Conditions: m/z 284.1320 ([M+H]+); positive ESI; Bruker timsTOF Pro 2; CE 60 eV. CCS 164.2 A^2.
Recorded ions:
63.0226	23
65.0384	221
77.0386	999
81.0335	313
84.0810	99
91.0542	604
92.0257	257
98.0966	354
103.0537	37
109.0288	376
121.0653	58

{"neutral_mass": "283.1242", "precursor_ion": "C14H22NO3S+", "fragments": "98.0966 C6H12N+, 92.0257 C6H4O+, 91.0542 C7H7+, 77.0386 C6H5+, 65.0384 C5H5+", "diagnostic_ions": "84.0810 = tetrahydropyridinium (piperidine type), 77.0386 = phenyl", "formula": "C14H21NO3S", "rdbe": "5", "groups": "sulfonamide, benzene ring, piperidine", "smiles": "CCOc1ccc(S(=O)(=O)N2CCC(C)CC2)cc1"}
